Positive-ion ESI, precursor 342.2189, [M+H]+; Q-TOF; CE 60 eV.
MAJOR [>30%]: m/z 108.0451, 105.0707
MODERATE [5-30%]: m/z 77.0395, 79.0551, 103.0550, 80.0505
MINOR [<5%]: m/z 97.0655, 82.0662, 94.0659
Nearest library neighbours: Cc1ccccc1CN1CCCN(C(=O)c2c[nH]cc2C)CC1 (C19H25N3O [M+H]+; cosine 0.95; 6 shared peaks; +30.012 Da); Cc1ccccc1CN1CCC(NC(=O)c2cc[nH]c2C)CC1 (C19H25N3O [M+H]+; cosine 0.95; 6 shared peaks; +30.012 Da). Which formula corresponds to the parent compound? C20H27N3O2. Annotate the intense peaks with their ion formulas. 108.0451 C6H6NO+, 105.0707 C8H9+, 103.0550 C8H7+, 79.0551 C6H7+, 77.0395 C6H5+. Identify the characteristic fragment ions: 77.0395 = phenyl. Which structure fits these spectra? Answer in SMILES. CC(NC1(CNC(=O)c2cccn2C)CCOCC1)c1ccccc1.
